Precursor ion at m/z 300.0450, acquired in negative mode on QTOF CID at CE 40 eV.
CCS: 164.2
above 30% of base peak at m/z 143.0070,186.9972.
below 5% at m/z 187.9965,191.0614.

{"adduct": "[M-H]-", "candidate_formulas": "C13H13ClFNO4 (+1.9 ppm), C9H14F3N3OS2 (-2.5 ppm), C14H9ClFN5 (-2.6 ppm), C8H17Cl2N5OS (-2.7 ppm), C14H14ClF2NS (+6.4 ppm); 54 CHNOPSFCl formulas within 10 ppm", "formula": "C13H13ClFNO4", "precursor_ion": "C13H12ClFNO4-", "smiles": "Cc1cc(C(=O)N2CCOCC2C(=O)O)c(Cl)cc1F", "name": "4-(2-chloro-4-fluoro-5-methylbenzoyl)morpholine-3-carboxylic acid"}
